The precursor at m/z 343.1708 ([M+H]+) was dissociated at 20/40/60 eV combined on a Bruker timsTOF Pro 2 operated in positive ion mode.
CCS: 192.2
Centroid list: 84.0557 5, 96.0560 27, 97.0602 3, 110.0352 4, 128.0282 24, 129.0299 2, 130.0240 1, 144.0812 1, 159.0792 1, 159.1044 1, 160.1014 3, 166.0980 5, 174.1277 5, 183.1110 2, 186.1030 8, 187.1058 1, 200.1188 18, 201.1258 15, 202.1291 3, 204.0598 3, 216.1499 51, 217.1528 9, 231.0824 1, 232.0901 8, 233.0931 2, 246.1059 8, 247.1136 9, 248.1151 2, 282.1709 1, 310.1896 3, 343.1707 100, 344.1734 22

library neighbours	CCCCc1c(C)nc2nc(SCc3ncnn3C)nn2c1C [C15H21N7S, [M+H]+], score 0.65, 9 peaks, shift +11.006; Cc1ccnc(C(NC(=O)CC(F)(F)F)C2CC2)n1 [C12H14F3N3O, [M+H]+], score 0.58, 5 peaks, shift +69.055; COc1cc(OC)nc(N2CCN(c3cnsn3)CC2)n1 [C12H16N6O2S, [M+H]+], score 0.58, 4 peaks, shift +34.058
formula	C17H22N6S
precursor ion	C17H23N6S+
fragments	216.1499 C13H18N3+, 201.1258 C12H15N3+, 200.1188 C12H14N3+, 128.0282 C4H6N3S+, 96.0560 C4H6N3+
smiles	Cn1ncnc1CSc1nnc(-c2ccc(C(C)(C)C)cc2)n1C
